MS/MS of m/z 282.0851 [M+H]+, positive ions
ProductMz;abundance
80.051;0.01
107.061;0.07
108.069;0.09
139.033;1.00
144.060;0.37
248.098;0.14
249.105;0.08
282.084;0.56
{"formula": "C11H15N5S2", "name": "6-({[5-(propylamino)-1,3,4-thiadiazol-2-yl]sulfanyl}methyl)pyridin-2-amine", "smiles": "CCCNc1nnc(SCc2cccc(N)n2)s1", "instrument": "Bruker timsTOF Pro 2", "collision_energy": "20 eV", "ccs": "163.9"}
